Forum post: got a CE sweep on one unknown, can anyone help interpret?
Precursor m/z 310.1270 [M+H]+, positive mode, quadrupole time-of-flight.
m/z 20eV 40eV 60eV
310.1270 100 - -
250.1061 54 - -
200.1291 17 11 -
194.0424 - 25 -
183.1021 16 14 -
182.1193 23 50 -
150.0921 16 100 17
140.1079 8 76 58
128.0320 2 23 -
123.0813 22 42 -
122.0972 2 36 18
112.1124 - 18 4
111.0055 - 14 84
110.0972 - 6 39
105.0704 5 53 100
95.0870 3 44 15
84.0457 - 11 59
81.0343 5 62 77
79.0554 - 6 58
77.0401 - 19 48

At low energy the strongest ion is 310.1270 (C13H19F3NO4+), but at high energy 105.0704 (C8H9+) outgrows it.
- Determine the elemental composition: C13H18F3NO4
- SMILES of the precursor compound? N1(C(=O)CC(F)(F)F)C(C)CCC2OC(C(=O)OC)CC21
